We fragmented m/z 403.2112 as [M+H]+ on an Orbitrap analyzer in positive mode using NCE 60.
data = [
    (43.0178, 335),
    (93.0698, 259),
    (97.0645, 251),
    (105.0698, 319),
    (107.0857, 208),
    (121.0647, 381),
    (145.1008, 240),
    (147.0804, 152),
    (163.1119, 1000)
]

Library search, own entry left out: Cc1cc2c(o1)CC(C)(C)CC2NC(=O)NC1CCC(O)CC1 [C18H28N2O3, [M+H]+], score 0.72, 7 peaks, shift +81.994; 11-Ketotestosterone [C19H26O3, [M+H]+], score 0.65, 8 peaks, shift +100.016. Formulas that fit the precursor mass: C23H30O6 (-0.8 ppm), C18H30F4O5 (+2.5 ppm), C12H23F5N10 (+3.0 ppm), C14H24F2N10O2 (-3.1 ppm), C16H35FN2O4S2 (+4.2 ppm); 45 CHNOPSFCl formulas within 5 ppm. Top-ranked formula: C23H30O6. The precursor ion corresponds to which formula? C23H31O6+. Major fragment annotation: 163.1119 C11H15O+; 121.0647 C8H9O+; 105.0698 C8H9+; 93.0698 C7H9+; 43.0178 C2H3O+. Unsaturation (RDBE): 9. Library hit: Cortisone acetate. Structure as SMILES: CC(=O)OCC(=O)C1(O)CCC2C3CCC4=CC(=O)CCC4(C)C3C(=O)CC21C.
